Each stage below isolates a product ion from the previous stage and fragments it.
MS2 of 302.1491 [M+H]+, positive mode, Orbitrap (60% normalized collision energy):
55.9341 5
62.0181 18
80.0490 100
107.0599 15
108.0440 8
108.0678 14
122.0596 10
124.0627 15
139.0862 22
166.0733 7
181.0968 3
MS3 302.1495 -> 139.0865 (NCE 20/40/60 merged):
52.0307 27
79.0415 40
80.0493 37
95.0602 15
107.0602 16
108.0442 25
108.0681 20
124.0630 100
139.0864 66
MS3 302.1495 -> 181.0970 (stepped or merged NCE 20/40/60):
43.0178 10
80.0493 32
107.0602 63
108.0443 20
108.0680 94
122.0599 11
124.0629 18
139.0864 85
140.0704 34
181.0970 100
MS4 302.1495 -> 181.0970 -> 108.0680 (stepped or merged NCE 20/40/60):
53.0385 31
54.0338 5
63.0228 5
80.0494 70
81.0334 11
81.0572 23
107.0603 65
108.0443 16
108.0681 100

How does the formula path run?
C16H20N3O3+ -(C9H9NO2)-> C7H11N2O+
C16H20N3O3+ -(C7H7NO)-> C9H13N2O2+ -(C3H5O2)-> C6H8N2+
1. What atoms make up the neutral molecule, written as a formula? C16H19N3O3
2. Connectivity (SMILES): COc1ccc(NC(C)=O)cc1NC(=O)CCn1cccc1
3. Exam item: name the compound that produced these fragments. N-[5-(acetylamino)-2-methoxyphenyl]-3-(1H-pyrrol-1-yl)propanamide
